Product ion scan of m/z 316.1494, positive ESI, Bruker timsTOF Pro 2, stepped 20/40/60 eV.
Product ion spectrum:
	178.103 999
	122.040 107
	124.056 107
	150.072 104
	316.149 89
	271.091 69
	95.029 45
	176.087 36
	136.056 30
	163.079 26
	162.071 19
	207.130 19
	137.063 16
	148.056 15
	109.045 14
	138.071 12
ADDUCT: [M+H]+
FORMULA: C14H22FN3O2S
RDBE: 5
SMILES: CN(C)S(=O)(=O)N(C)C1CCN(c2ccc(F)cc2)CC1
